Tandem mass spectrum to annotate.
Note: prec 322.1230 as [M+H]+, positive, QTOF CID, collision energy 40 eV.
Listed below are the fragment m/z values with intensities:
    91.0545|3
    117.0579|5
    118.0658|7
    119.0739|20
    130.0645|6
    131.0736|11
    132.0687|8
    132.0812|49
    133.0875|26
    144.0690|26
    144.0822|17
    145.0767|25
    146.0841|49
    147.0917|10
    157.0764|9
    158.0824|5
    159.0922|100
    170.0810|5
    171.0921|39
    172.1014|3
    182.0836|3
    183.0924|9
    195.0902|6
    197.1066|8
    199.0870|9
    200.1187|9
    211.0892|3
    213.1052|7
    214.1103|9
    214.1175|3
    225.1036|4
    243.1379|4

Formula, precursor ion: C15H20N3O3S+
m/z 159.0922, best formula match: C10H11N2+
How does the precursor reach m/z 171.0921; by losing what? C4H9NO3S
What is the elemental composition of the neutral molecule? C15H19N3O3S
Functional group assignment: aniline nitrogen, sulfonamide, benzene ring
Any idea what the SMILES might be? c12cccc(NCc3cc(C)on3)c1CCN(S(C)(=O)=O)C2
